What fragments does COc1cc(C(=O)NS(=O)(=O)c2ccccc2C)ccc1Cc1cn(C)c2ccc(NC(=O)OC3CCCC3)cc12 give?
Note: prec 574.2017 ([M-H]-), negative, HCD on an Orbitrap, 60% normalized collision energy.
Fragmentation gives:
strong (>30%): 107.0496 [C7H7O-] 432.1005
medium (5-30%): 63.9618 [O2S-] 170.0272 235.0869 [C15H11N2O-] 279.0757 292.1071 414.0910 [C23H16N3O3S-] 458.0799 462.1465
